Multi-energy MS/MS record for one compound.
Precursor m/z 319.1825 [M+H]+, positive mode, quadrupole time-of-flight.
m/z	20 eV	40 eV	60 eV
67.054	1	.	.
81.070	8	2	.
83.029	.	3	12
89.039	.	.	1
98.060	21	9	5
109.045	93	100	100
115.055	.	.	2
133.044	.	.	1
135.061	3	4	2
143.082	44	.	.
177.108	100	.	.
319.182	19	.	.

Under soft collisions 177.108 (C12H14F+) leads; under hard collisions 109.045 (C7H6F+) leads.
1. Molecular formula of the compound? C18H23FN2O2
2. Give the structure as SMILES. c1cc(C(NC(=O)C2CCC(=O)N2C)C2CCCC2)ccc1F
